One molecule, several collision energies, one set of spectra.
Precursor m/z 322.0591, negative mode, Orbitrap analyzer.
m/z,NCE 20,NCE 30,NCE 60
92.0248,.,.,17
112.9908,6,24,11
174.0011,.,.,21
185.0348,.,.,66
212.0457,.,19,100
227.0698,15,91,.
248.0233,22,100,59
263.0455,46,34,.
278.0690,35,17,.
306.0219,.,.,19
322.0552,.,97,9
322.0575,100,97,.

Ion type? [M-H]-
Annotate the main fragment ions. 278.0690 C13H13ClN3O2-; 248.0233 C11H7ClN3O2-; 112.9908 C4H2ClN2-; 92.0248 C4H2N3-
Molecular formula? C14H14ClN3O4
Give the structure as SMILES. COc1ccc(CNc2nc(Cl)cnc2C(=O)O)c(OC)c1
